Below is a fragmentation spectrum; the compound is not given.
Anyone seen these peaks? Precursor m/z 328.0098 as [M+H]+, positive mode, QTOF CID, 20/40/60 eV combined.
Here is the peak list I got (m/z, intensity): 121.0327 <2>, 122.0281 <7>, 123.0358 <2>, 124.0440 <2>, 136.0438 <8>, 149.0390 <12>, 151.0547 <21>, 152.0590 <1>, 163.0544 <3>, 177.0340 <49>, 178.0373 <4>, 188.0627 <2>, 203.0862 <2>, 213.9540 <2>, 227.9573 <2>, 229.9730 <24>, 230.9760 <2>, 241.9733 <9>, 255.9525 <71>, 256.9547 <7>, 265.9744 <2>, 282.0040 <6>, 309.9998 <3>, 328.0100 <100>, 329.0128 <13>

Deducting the [M+H]+ adduct from the precursor gives 328.0098 - 1.0073 = 327.0025 Da.
Elemental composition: C12H11BrFN3O2, +2.0 ppm, RDBE 8.
Proposed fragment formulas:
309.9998 C12H10BrFN3O+, loss of water (H2O)
282.0040 C11H10BrFN3+, loss of CH2O2
255.9525 C8H4BrFN3O+, loss of C4H8O
241.9733 C8H6BrFN3+, loss of C4H6O2
229.9730 C7H6BrFN3+, loss of C5H6O2
136.0438 C7H5FN2+, loss of C5H7BrNO2
Pieces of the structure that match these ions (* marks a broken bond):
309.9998 *CC(C*)CC(=O)Nc1nc2cc(Br)c(F)cc2[nH]1
255.9525 *C(=O)Nc1nc2cc(Br)c(F)cc2[nH]1
229.9730 *Nc1nc2cc(Br)c(F)cc2[nH]1
136.0438 *c1nc2cc(*)c(F)cc2[nH]1
Formula C12H11BrFN3O2 - structure O=C(CC1COC1)Nc1nc2cc(Br)c(F)cc2[nH]1.
